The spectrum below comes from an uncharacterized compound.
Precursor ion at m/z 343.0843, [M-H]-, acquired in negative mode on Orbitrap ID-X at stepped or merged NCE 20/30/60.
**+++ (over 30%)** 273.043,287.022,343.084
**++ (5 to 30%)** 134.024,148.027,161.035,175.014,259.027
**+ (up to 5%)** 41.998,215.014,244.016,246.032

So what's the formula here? C18H17ClN2O3. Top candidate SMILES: O=C(Nc1ccc2c(c1)OCC(C)(C)C(=O)N2)c1cccc(Cl)c1.
